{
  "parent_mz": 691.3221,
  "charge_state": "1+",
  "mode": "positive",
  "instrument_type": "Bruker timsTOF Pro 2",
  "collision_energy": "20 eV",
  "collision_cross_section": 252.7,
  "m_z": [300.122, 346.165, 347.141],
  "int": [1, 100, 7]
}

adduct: [2M+H]+
formula: C19H23NO5
smiles: c1cc(OC)cc2oc(=O)cc(CC(=O)N3CCCC(OCC)C3)c12
